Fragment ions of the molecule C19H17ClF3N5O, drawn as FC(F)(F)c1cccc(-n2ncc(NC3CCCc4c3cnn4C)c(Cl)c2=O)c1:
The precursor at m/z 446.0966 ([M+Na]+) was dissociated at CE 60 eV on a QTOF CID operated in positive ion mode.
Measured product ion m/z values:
# big peaks (>30%)
135.092 [C8H11N2+]; 94.066
# mid-size peaks (5-30%)
79.043
# small peaks (<5%)
120.069
Ion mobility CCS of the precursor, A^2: 211.9
